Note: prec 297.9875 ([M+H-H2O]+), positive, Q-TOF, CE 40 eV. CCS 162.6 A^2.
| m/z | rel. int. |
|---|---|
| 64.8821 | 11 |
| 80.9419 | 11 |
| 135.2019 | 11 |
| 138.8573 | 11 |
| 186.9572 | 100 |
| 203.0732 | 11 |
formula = C12H11BrFNO3
fragments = 203.0732 C12H10FNO+, 186.9572 C7H5BrF+
smiles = O=C(O)C1CC1C(=O)NCc1cc(F)cc(Br)c1
name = 2-{[(3-bromo-5-fluorophenyl)methyl]carbamoyl}cyclopropane-1-carboxylic acid
